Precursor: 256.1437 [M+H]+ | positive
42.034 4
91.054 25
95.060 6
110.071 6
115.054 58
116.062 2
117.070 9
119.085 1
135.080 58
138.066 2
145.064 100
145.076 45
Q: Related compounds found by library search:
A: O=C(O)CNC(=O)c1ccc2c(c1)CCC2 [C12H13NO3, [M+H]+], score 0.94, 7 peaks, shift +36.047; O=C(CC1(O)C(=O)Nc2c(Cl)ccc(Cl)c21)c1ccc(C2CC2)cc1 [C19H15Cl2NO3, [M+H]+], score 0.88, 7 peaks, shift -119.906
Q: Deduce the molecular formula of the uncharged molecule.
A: C15H17N3O
Q: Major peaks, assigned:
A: 145.064 C10H9O+, 115.054 C9H7+, 91.054 C7H7+
Q: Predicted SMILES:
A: c1(C)[nH]nc(C)c1NC(=O)c1ccc2c(c1)CCC2
Q: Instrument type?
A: Orbitrap ID-X
Q: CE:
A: NCE 60%
